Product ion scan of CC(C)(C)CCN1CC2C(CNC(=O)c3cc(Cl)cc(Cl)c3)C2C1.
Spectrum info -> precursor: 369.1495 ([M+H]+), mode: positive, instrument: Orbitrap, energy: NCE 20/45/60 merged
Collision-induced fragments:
M/Z  RelativeIntensity
172.9557  999
369.1497  344
114.1275  244
57.0697  96
180.1748  57
268.0294  50
79.0539  32
85.1009  29
96.0805  28
162.9710  27
